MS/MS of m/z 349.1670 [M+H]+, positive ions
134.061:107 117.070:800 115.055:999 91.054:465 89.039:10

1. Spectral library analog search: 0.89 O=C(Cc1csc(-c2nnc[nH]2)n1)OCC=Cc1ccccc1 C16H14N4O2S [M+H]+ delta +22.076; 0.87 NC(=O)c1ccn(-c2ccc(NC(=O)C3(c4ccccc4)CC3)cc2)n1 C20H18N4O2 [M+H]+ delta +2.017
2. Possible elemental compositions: C17H21FN4O3 (-0.1 ppm), C9H23ClF2N8O2 (-1.0 ppm), C11H27Cl2FN6O (-2.9 ppm), C20H20N4O2 (+3.2 ppm); 59 CHNOPSFCl formulas within 10 ppm
3. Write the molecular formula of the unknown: C20H20N4O2
4. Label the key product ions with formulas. 117.070 C9H9+, 115.055 C9H7+, 91.054 C7H7+
5. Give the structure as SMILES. COc1ccc(-c2nc(CNC(=O)C3(c4ccccc4)CC3)n[nH]2)cc1
6. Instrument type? Bruker timsTOF Pro 2
7. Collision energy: 60 eV
8. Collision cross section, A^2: 191.4
